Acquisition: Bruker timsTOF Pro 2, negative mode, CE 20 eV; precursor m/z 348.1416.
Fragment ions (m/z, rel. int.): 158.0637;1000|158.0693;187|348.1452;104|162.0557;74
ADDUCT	[M-H]-
NEUTRAL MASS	349.1494
FORMULA	C14H27N3O3S2
SMILES	CC1CCCN(S(=O)(=O)N2CSCC2C(=O)NC(C)(C)C)C1
